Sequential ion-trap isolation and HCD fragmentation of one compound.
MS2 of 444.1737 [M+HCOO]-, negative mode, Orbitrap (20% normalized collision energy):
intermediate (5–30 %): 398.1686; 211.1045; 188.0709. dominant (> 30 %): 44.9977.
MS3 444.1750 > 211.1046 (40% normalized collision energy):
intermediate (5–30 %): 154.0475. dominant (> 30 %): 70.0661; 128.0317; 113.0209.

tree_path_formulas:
C23H24F2N3O4- -(C12H11NO4)-> C11H13F2N2-
Neutral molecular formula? C22H23F2N3O2. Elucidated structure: c1ccc2c(c1)C(C(=O)N1CCCN(c3ccc(F)c(F)c3)CC1)CN(C)C2=O.
